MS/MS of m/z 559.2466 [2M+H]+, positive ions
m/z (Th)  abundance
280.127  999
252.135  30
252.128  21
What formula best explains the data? C11H16F3N3O2
Note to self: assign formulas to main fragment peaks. 280.127 C11H17F3N3O2+
Instrument: Bruker timsTOF Pro 2
Collision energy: 20 eV
CCS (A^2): 210.4
